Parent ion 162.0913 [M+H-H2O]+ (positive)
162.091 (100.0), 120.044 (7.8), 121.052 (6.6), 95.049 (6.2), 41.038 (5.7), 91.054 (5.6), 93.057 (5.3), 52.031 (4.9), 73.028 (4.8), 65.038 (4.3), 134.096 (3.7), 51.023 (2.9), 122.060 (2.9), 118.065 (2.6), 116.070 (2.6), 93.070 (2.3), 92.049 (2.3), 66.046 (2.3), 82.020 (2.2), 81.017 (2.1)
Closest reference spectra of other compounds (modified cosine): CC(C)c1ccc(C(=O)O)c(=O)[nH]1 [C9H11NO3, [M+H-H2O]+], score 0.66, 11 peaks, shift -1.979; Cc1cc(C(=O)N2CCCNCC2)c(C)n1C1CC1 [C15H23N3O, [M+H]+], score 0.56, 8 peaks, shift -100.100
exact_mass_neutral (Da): 179.0946
Which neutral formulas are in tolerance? C10H13NO2 (-0.2 ppm), C5H14ClN5 (+4.6 ppm)
What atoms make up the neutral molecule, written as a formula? C10H13NO2
Note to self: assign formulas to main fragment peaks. 121.052 C7H7NO+; 120.044 C7H6NO+; 41.038 C3H5+
Structure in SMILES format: Cc1c(C(=O)O)cc(C)n1C1CC1
Any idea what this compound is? 1-cyclopropyl-2,5-dimethyl-1H-pyrrole-3-carboxylic acid
Instrument: Orbitrap ID-X
CE: merged NCE 20/45/60
